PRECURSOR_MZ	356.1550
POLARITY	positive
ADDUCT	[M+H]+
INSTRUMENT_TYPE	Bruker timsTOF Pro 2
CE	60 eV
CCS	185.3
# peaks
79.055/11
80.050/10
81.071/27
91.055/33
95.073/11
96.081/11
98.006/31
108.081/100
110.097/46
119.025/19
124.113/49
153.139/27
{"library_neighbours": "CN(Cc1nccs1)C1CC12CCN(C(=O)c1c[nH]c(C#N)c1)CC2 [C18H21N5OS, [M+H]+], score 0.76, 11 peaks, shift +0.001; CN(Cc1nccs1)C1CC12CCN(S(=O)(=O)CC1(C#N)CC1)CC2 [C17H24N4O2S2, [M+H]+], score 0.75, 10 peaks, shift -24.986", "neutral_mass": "355.1467", "formula": "C18H21N5OS", "precursor_ion": "C18H22N5OS+", "smiles": "CN(Cc1nccs1)C1CC12CCN(C(=O)c1cc(C#N)c[nH]1)CC2"}
